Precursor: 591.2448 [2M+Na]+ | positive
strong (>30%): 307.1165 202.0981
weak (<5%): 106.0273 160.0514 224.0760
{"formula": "C15H16N4O2", "groups": "amide, benzene ring, imidazole", "name": "5-methyl-N-(1-propyl-1H-1,3-benzodiazol-2-yl)-1,2-oxazole-3-carboxamide", "smiles": "CCCn1c(NC(=O)c2cc(C)on2)nc2ccccc21", "instrument": "Bruker timsTOF Pro 2", "collision_energy": "40 eV", "ccs": "258.4"}
